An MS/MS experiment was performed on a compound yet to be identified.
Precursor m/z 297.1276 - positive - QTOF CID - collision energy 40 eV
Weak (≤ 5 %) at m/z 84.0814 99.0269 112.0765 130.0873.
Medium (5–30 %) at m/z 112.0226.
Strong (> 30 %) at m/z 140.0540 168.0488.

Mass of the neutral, [M+H]+ basis: 297.1276 - 1.0073 = 296.1203 Da
At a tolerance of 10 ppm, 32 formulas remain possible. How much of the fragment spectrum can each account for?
C11H21FN2O4S -1.0 ppm, 78%
C14H20N2O3S +2.9 ppm, 100%
C9H21ClN6OS +5.8 ppm, 75%
C8H21N6O2PS +6.4 ppm, 100%
C9H18F2N6OS -9.3 ppm, 98%
Result: C14H20N2O3S (+2.9 ppm, RDBE 6). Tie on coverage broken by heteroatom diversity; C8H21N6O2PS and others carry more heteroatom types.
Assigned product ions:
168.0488 C8H10NOS+, loss of C6H11NO2
140.0540 C7H10NS+, loss of C7H11NO3
130.0873 C6H12NO2+, loss of C8H9NOS
112.0765 C6H10NO+, loss of C8H11NO2S
112.0226 C5H6NS+, loss of C9H15NO3
The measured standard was 1-[4-(2-methyl-1,3-thiazol-4-yl)butanoyl]piperidine-4-carboxylic acid (C14H20N2O3S), SMILES Cc1nc(CCCC(=O)N2CCC(C(=O)O)CC2)cs1.
